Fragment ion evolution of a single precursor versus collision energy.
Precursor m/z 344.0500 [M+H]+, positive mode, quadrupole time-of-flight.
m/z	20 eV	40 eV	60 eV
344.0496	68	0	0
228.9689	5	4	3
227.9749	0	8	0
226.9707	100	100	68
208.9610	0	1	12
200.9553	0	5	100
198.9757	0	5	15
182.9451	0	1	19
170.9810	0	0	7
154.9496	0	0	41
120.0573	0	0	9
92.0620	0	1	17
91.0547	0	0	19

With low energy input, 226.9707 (C9H8BrO2+) is the prominent product ion; with high energy input, 200.9553 (C7H6BrO2+) is.
Peak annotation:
226.9707 C9H8BrO2+, 208.9610 C9H6BrO+, 200.9553 C7H6BrO2+, 198.9757 C8H8BrO+, 182.9451 C7H4BrO+, 154.9496 C6H4Br+, 92.0620 C7H8+, 91.0547 C7H7+
State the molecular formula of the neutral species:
C14H18BrNO4
Proposed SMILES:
OCC1CN(Cc2cc3c(cc2Br)OCCO3)CC1O
